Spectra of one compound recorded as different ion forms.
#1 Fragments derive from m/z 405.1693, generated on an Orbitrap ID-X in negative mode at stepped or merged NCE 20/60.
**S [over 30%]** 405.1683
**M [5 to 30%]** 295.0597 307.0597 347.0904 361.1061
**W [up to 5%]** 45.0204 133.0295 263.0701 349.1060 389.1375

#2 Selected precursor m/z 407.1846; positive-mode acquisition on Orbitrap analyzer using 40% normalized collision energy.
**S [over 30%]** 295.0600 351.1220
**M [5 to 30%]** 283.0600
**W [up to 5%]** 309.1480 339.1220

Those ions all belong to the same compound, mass 406.1766 from 405.1693 as [M-H]-; 406.1773 from 407.1846 as [M+H]+.
{"formula": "C25H26O5", "fragments": "from the [M-H]- precursor, 349.1060 C21H17O5-; 295.0597 C17H11O5-; 263.0701 C17H11O3-", "class": "Isoflavans", "np_class": "Shikimates and Phenylpropanoids > Isoflavonoids", "smiles": "CC(C)=CCc1c(O)c(CC=C(C)C)c2occ(-c3ccc(O)cc3)c(=O)c2c1O", "name": "6,8-diprenylgenistein"}
